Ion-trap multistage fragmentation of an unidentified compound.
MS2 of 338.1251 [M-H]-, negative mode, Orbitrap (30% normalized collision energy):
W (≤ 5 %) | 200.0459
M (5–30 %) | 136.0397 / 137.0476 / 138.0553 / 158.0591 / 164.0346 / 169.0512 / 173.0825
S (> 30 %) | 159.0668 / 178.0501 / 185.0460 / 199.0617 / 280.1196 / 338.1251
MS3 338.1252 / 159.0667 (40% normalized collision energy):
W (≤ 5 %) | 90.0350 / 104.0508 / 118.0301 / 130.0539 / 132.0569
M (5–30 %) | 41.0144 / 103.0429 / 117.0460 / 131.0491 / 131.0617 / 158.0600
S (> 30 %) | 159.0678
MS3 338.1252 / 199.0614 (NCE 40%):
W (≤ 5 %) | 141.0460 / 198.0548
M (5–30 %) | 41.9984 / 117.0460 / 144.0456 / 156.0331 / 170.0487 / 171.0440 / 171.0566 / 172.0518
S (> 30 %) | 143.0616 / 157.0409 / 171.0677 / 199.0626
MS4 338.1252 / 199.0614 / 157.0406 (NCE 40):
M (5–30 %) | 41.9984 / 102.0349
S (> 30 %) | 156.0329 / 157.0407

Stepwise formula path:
C17H16N5O3-, minus C9H9NO3 gives C8H7N4-
C17H16N5O3-, minus C7H9NO2 gives C10H7N4O-, minus CH2N2 gives C9H5N2O-
{"formula": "C17H17N5O3", "smiles": "COc1cn(CC(=O)Nc2cccc(-c3ncn[nH]3)c2)c(C)cc1=O"}
